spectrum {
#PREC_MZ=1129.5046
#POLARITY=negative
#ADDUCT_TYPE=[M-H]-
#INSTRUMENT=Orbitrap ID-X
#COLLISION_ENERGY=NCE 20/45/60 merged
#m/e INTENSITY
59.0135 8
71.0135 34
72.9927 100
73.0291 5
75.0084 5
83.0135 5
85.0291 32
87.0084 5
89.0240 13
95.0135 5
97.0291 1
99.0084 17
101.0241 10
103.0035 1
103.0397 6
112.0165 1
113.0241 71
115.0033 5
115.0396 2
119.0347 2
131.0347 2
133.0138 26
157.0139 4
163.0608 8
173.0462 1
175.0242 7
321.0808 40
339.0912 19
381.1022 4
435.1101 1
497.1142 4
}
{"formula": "C54H82O25", "smiles": "CC1OC(OC2C(OC3C(OC4C(OC5CCC6(C)C(CCC7(C)C6CC=C6C8CC(C)(C(=O)O)CCC8(C)CCC67C)C5(C)C)OC(C(=O)O)C(O)C4O)OC(C(=O)O)C(O)C3O)OC(C(=O)O)C(O)C2O)C(O)C(O)C1O"}
